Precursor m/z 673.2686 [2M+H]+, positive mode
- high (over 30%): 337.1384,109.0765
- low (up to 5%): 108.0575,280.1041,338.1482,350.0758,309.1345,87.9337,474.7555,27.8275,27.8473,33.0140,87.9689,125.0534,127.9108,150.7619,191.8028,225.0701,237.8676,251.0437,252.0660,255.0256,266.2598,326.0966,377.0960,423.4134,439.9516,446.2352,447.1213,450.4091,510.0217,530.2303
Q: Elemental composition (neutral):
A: C15H15F3N6
Q: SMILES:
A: Cc1cn(C)nc1Cn1nnc(Cc2ccc(C(F)(F)F)cc2)n1
Q: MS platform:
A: Bruker timsTOF Pro 2
Q: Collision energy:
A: stepped 20/40/60 eV
Q: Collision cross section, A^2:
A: 231.0
